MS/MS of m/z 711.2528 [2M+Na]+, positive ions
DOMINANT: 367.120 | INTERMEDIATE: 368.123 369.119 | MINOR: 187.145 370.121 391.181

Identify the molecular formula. C17H20N4O2S
Structure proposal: Cc1cc(C(=O)N2CSCC2C(=O)Nc2cccc(C)c2C)[nH]n1
Instrument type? Bruker timsTOF Pro 2
Energy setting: 20/40/60 eV combined
Collision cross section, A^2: 259.6
